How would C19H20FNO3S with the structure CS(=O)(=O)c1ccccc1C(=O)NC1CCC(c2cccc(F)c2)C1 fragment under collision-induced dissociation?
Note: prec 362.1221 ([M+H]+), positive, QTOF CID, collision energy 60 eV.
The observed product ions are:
# MZ,RA,annotation
183.0117,1.00,C8H7O3S+
153.0011,0.09,
151.9935,0.28,
121.0287,0.11,
120.0213,0.10,
110.0367,0.08,
109.0452,0.12,C7H6F+
109.0290,0.13,
109.0112,0.05,C6H5S+
104.0261,0.28,C7H4O+
97.0111,0.07,C5H5S+
92.0263,0.11,
91.0548,0.12,
81.0344,0.20,
80.0268,0.14,
76.0316,0.09,
